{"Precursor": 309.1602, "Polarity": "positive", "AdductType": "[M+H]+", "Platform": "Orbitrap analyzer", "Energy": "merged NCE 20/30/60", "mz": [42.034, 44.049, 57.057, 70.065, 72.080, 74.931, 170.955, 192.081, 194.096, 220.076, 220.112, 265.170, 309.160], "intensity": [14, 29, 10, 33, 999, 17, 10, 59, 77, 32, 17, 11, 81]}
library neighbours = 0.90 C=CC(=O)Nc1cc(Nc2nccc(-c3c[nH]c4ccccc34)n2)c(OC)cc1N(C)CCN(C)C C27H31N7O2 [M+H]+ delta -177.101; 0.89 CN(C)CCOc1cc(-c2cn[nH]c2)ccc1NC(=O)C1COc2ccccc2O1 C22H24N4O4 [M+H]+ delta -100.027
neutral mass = 308.1525
formula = C19H20N2O2
fragments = 220.076 C15H10NO+, 194.096 C14H12N+, 192.081 C14H10N+, 72.080 C4H10N+, 70.065 C4H8N+
groups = ester; tertiary amine; benzene ring; pyridine
smiles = CN(C)CCOC(=O)C1c2ccccc2C=Cc2ncccc21
